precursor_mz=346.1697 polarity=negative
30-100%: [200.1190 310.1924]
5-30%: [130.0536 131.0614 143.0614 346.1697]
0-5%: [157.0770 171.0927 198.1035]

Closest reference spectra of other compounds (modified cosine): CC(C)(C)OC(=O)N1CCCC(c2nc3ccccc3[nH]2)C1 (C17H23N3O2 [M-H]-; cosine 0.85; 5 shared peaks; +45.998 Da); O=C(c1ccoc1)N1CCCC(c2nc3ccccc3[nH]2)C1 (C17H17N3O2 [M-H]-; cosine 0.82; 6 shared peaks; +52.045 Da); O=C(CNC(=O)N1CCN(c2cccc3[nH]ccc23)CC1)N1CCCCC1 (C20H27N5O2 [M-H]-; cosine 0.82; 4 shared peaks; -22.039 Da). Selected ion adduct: [M+Cl]-. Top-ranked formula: C19H25N3O. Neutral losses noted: ClH (hydrogen chloride) to 310.1924. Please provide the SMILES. O=C(C1CCCCC1)N1CCCC(c2nc3ccccc3[nH]2)C1. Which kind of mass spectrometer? Orbitrap ID-X, MSn scans merged into one pseudo-MS2. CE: stepped or merged NCE 15/20/40/60.
